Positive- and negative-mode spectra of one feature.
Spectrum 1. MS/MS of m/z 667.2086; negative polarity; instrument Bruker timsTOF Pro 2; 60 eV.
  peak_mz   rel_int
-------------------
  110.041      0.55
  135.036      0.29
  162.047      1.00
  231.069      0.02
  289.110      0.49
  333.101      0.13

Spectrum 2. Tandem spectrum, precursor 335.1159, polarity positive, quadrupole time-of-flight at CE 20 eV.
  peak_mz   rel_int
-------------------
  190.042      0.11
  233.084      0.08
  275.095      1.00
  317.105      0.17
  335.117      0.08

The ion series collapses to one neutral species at 334.1079 from 667.2086 as [2M-H]-, 334.1086 from 335.1159 as [M+H]+.
Question: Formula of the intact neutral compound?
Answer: C15H15FN4O4
Question: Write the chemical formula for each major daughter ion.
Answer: from the [M+H]+ precursor, 317.105 C15H14FN4O3+; 275.095 C13H12FN4O2+; 233.084 C11H10FN4O+; 190.042 C9H5FN3O+
Question: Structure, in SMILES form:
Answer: O=C(O)CC1COCCN1C(=O)c1cnn(-c2ccc(F)cc2)n1
